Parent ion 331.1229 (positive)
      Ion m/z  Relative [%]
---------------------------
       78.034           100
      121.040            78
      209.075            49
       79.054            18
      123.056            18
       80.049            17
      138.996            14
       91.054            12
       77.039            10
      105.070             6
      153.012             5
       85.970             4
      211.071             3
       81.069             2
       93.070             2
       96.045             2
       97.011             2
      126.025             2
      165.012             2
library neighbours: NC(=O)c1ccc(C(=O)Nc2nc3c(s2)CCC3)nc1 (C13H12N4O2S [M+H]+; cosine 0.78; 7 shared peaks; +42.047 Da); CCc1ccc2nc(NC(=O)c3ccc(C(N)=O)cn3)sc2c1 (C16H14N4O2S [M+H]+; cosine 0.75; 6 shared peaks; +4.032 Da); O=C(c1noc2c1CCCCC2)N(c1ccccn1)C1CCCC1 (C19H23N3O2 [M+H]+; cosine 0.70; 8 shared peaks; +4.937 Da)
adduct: [M+H]+
candidate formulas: C16H24ClO3P (+1.4 ppm), C16H18N4O2S (+1.7 ppm), C17H19N2O3P (+7.0 ppm); 68 CHNOPSFCl formulas within 10 ppm
formula: C16H18N4O2S
precursor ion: C16H19N4O2S+
smiles: NC(=O)c1ccc(C(=O)Nc2nc3c(s2)CCCCCC3)nc1
instrument: Bruker timsTOF Pro 2
collision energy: 60 eV
ccs: 182.3
